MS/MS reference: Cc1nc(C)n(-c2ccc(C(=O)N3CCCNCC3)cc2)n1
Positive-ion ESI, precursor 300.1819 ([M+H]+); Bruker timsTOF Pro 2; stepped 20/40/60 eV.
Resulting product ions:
90.0342 330 = C6H4N+; 118.0292 400 = C7H4NO+; 131.0607 49 = C8H7N2+; 159.0559 511 = C9H7N2O+; 173.0955 109 = C12H13O+;
200.0825 999 = C11H10N3O+; 257.1411 119 = C14H17N4O+; 300.1825 903 = C16H22N5O+
Collision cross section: 184.1
